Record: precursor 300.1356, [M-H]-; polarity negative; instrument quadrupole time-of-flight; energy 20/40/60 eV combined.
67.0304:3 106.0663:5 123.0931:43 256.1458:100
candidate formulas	C16H19N3O3 (+0.8 ppm), C9H19N9OS (-1.5 ppm), C12H25ClFNO4 (-9.1 ppm); 31 CHNOPSFCl formulas within 10 ppm
formula	C16H19N3O3
smiles	CC(C)Cn1cc(C(=O)Nc2ccccc2CC(=O)O)cn1
